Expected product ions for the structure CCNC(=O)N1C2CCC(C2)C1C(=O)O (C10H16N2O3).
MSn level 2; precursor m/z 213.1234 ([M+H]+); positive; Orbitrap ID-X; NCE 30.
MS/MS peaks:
<peaks>
* {68.050, 26}
* {96.081, 999}
* {140.071, 28}
* {142.086, 473}
* {167.118, 102}
</peaks>
